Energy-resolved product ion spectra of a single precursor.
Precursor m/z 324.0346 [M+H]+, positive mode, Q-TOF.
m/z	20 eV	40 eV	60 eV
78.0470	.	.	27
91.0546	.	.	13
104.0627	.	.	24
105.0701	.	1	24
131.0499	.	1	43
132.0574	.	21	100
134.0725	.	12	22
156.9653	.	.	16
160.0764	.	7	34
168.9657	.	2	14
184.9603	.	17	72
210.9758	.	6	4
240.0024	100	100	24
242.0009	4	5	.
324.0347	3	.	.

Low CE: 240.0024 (C10H11BrNO+) most intense. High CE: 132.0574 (C7H6N3+) most intense.
Q: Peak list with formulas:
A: 240.0024 C10H11BrNO+, 184.9603 C7H6BrO+, 168.9657 C7H6Br+, 160.0764 C10H10NO+, 156.9653 C6H6Br+, 134.0725 C7H8N3+, 132.0574 C7H6N3+, 131.0499 C9H7O+
Q: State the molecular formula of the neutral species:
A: C13H14BrN3O2
Q: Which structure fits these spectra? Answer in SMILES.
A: Cc1nnc(CN2CCOc3ccc(Br)cc3C2)o1
Q: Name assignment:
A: 7-bromo-4-[(5-methyl-1,3,4-oxadiazol-2-yl)methyl]-2,3,4,5-tetrahydro-1,4-benzoxazepine
